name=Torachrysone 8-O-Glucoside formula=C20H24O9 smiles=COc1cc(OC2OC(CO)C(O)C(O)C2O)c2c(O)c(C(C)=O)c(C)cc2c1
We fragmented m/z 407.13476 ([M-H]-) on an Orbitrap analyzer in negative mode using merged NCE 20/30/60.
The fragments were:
Ion m/z: 215.03401 230.05735 245.08149 407.13480
abundance: 7 70 100 2
